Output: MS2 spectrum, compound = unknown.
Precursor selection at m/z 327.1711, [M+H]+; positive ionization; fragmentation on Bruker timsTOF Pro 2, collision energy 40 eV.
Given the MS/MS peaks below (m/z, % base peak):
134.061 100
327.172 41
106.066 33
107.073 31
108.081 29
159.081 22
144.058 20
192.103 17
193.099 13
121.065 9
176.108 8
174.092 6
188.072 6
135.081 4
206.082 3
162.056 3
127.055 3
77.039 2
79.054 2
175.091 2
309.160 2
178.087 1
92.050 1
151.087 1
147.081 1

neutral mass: 326.1630
precursor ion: C19H23N2O3+
fragments: 159.081 C11H11O+, 134.061 C8H8NO+, 108.081 C7H10N+, 107.073 C7H9N+, 106.066 C7H8N+
formula: C19H22N2O3
rdbe: 10
groups: amide, alcohol, methoxy, benzene ring, pyridine, pyrrolidine
smiles: c1cc(CC(=O)N2CC(O)CC2c2cccc(OC)c2)cnc1C
